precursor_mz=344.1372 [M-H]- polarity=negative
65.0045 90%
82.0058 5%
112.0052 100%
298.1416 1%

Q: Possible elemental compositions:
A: C15H27Cl2F2NO (+2.0 ppm), C16H19N5O4 (+2.2 ppm), C16H19F4N3O (-5.6 ppm), C10H28N5O2PS2 (+6.6 ppm), C14H18F3N5O2 (+9.3 ppm); 54 CHNOPSFCl formulas within 10 ppm
Q: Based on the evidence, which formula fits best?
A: C16H19N5O4
Q: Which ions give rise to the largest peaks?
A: 112.0052 C4H2NO3-, 65.0045 C4HO-
Q: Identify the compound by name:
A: N-[1-(2,6-dimethylpyrimidin-4-yl)piperidin-4-yl]-5-nitrofuran-2-carboxamide
Q: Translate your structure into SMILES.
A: Cc1cc(N2CCC(NC(=O)c3ccc([N+](=O)[O-])o3)CC2)nc(C)n1
Q: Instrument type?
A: Bruker timsTOF Pro 2
Q: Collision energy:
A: 40 eV
Q: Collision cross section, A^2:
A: 192.4
